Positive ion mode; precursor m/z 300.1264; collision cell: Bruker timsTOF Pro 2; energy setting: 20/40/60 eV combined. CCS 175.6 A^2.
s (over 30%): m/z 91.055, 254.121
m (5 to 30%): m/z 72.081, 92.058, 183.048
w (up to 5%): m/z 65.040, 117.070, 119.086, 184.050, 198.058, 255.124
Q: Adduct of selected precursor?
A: [M+H]+
Q: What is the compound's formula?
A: C14H21NO4S
Q: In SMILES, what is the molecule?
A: CCCc1ccccc1S(=O)(=O)NC(C(=O)O)C(C)C
